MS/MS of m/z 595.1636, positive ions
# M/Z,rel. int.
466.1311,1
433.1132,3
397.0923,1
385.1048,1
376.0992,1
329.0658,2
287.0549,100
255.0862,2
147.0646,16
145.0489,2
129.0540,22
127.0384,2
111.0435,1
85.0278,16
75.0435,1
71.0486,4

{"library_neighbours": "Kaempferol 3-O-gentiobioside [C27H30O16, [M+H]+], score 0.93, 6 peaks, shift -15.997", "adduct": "[M+H]+", "neutral_mass": "594.1585", "candidate_formulas": "C27H41Cl2O4PS2 (+0.4 ppm), C16H35Cl2F3N8O4S2 (+1.9 ppm), C27H30O15 (-3.6 ppm), C23H35ClN4O8S2 (-3.6 ppm); 450 CHNOPSFCl formulas within 5 ppm", "formula": "C27H30O15", "fragments": "287.0549 C15H11O6+, 129.0540 C6H9O3+, 85.0278 C4H5O2+", "np_class": "Shikimates and Phenylpropanoids; Flavonoids", "smiles": "CC1OC(Oc2c(-c3ccc(O)cc3)oc3cc(O)cc(O)c3c2=O)C(OC2OC(CO)C(O)C(O)C2O)C(O)C1O", "name": "Kaempferol-3-O-glucosyl(1-2)rhamnoside", "reported_from": "Ginkgo biloba", "instrument": "Orbitrap ID-X", "collision_energy": "15% (normalized)"}
